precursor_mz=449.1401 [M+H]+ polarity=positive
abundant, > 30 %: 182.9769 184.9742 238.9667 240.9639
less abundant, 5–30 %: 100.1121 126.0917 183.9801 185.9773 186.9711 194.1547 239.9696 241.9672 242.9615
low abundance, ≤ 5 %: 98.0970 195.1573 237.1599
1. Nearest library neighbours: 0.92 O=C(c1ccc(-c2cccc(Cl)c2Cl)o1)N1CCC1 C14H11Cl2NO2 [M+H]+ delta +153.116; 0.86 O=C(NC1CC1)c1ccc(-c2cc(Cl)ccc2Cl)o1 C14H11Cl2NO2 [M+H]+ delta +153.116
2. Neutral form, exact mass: 448.1320
3. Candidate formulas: C23H26Cl2N2O3 (+1.7 ppm), C13H28N4O9S2 (+6.8 ppm), C16H22F6N4O2S (-8.8 ppm); 291 CHNOPSFCl formulas within 10 ppm
4. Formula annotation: C23H26Cl2N2O3
5. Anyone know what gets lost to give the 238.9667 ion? C12H22N2O
6. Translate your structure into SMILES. O=C(c1ccc(-c2cccc(Cl)c2Cl)o1)N1CCC(C(=O)N2CCCCCC2)CC1
7. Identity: 1-{1-[5-(2,3-dichlorophenyl)furan-2-carbonyl]piperidine-4-carbonyl}azepane
8. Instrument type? Bruker timsTOF Pro 2
9. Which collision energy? 60 eV
10. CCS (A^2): 203.3
